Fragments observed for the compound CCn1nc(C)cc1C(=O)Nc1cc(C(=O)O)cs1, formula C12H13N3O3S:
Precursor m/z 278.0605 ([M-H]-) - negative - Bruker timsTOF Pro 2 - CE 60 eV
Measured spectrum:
80.981;0.446 [C4HS-]
81.047;1.000 [C4H5N2-]
81.976;0.035
96.999;0.077
106.041;0.024 [C5H4N3-]
176.084;0.027
200.083;0.034
CCS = 164.7
